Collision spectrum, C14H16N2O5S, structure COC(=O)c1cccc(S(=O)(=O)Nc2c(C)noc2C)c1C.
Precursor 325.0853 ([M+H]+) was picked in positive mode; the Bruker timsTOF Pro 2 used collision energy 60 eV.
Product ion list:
<mz_values>65.039 77.039 78.046 89.039 90.047 91.055 105.034 106.042 109.011 119.013 119.050 134.038</mz_values>
<intensity_values>13 20 15 9 5 100 17 27 9 24 5 7</intensity_values>
Ion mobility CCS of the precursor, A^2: 171.7
